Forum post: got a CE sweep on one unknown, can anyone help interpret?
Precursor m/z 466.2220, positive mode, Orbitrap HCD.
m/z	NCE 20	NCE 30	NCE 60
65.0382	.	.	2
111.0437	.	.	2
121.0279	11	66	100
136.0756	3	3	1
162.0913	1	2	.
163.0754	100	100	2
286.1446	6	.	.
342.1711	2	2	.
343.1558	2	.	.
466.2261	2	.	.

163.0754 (C10H11O2+) dominates at low energy and 121.0279 (C7H5O2+) at high energy.
ADDUCT	[M+H]+
FRAGMENTS	163.0754 C10H11O2+, 121.0279 C7H5O2+
FORMULA	C27H31NO6
SMILES	COc1ccc(OCC(O)CN(C(=O)c2ccc(OC(C)C)cc2)c2ccc(OC)cc2)cc1
